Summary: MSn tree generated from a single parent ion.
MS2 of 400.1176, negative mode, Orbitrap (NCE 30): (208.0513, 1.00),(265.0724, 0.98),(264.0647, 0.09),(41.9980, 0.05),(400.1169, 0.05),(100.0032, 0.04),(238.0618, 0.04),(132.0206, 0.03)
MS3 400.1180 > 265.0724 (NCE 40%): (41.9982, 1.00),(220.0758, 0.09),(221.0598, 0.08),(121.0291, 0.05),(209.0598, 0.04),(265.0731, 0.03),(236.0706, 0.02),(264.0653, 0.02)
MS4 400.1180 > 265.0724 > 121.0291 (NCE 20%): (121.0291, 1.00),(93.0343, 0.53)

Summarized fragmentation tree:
C24H18NO5- -(C8H7O2)-> C16H11NO3-
Q: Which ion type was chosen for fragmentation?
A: [M-H]-
Q: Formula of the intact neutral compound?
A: C24H19NO5
Q: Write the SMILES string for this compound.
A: O=C(O)CNC(=O)c1c(-c2ccccc2)oc2ccc(OCc3ccccc3)cc12
